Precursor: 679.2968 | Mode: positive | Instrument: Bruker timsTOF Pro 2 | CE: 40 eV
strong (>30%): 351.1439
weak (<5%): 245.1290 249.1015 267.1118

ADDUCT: [2M+Na]+
NEUTRAL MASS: 328.1535
FORMULA: C17H20N4O3
FRAGMENTS: 351.1439 C17H20N4NaO3+; 245.1290 C14H17N2O2+
SMILES: Cc1noc(C2CC(O)CN2CC(=O)N2CCc3ccccc32)n1
